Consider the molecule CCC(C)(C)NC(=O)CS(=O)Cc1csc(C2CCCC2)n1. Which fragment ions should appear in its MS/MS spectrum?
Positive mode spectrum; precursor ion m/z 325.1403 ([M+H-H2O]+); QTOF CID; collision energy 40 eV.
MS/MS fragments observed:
70.996 ... 10
96.082 ... 8
98.008 ... 2
149.024 ... 15
166.070 ... 100
168.068 ... 2
169.068 ... 2
CCS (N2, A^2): 175.5
